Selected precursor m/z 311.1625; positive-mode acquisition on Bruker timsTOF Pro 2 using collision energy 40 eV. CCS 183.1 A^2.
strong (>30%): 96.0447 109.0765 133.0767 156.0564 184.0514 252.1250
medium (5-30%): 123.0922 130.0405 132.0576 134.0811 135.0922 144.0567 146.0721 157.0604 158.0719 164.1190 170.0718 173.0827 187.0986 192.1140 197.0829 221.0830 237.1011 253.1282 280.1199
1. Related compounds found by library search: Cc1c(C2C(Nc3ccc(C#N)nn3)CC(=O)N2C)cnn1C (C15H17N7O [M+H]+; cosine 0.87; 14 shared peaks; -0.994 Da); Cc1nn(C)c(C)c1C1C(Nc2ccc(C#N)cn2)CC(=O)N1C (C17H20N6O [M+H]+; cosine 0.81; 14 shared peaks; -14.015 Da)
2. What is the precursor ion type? [M+H]+
3. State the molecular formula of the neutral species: C16H18N6O
4. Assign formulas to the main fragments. 252.1250 C14H14N5+, 156.0564 C9H6N3+, 109.0765 C6H9N2+
5. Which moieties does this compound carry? lactam, nitrile, pyridine, pyrazole
6. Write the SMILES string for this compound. Cc1c(C2C(Nc3ccc(C#N)cn3)CC(=O)N2C)cnn1C
